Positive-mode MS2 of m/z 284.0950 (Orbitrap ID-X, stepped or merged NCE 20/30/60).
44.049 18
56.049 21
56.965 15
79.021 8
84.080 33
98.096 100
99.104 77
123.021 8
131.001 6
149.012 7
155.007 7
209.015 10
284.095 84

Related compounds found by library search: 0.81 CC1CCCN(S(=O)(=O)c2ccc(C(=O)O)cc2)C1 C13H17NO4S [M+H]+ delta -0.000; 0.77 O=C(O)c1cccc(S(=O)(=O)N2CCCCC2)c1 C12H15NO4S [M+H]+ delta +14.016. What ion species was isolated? [M+H]+. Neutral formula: C13H17NO4S. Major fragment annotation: 209.015 C9H7NO3S+, 56.049 C3H6N+, 44.049 C2H6N+. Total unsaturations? 6. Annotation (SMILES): CC1CCN(S(=O)(=O)c2ccc(C(=O)O)cc2)CC1.
